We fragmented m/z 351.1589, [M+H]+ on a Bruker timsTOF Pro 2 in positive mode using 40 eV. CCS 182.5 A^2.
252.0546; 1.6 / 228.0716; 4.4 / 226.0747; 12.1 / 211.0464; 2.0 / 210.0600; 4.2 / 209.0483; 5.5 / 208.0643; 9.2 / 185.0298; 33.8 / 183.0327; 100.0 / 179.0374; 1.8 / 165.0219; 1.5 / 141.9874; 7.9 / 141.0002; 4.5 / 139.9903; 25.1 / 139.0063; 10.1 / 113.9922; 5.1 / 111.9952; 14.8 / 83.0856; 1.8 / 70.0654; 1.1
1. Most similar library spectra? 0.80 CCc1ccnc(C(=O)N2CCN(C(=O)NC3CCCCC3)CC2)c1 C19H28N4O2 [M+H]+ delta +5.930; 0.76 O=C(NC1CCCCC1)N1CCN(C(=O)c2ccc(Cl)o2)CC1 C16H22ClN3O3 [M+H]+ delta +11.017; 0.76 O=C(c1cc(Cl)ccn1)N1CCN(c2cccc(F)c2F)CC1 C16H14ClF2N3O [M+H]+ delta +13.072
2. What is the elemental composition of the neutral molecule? C17H23ClN4O2
3. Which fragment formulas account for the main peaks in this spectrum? 183.0327 C8H8ClN2O+; 139.9903 C6H3ClNO+; 111.9952 C5H3ClN+
4. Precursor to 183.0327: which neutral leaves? C9H16N2O
5. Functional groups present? amide, urea, pyridine, piperazine, aryl chloride
6. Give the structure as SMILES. O=C(NC1CCCCC1)N1CCN(C(=O)c2cc(Cl)ccn2)CC1
